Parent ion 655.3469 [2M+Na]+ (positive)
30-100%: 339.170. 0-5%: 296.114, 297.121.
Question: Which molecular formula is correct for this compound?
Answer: C18H24N2O3
Question: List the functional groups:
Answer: alcohol, urea, benzene ring
Question: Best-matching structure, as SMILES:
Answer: CC(O)CNC(=O)NCc1c(OC(C)C)ccc2ccccc12
Question: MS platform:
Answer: Bruker timsTOF Pro 2
Question: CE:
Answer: 20/40/60 eV combined
Question: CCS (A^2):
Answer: 245.3
